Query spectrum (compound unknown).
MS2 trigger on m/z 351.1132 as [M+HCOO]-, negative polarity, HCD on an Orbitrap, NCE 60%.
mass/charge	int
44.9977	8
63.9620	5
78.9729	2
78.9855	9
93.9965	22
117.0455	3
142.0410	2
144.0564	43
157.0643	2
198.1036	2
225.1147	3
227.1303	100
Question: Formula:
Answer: C14H18N4O2S
Question: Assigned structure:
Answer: CS(=O)(=O)N1CCC(CNc2ncnc3ccccc23)C1
